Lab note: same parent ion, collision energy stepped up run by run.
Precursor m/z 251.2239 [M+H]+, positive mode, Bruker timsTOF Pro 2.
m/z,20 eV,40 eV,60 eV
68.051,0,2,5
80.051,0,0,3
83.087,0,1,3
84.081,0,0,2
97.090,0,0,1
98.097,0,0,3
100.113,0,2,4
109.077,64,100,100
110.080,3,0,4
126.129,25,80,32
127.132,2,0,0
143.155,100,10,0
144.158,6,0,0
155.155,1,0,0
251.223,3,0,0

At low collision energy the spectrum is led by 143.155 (C8H19N2+); at high energy, 109.077 (C6H9N2+) takes over.
MS2 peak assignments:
143.155 C8H19N2+; 126.129 C8H16N+; 109.077 C6H9N2+
Predicted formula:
C14H26N4
Annotation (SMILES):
Cc1n[nH]c(C)c1CNCCN1CCCC(C)C1
